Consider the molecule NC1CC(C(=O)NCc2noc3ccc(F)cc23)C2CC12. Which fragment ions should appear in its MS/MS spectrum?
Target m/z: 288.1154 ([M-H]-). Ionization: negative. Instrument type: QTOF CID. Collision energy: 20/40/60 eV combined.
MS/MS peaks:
136.0205 [100] C7H3FNO-, 116.0144 [3] C7H2NO-, 108.0249 [6] C6H3FN-, 88.0190 [9] C6H2N-
Ion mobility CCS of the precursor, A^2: 178.4
